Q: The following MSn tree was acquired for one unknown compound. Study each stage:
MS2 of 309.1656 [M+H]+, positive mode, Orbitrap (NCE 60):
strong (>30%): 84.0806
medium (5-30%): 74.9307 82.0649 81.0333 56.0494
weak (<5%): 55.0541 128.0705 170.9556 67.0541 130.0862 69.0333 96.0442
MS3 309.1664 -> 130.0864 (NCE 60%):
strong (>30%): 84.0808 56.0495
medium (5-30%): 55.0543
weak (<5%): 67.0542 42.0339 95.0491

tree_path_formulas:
C12H25N2O7+ -(C6H13NO5)-> C6H12NO2+
1. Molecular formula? C12H24N2O7
2. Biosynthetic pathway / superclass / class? Carbohydrates; Aminosugars and aminoglycosides; Aminosugars
3. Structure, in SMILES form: OC(CO)C(O)C(O)C(=O)CNCCCCC(N)C(=O)O
4. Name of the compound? fructosyl-lysine
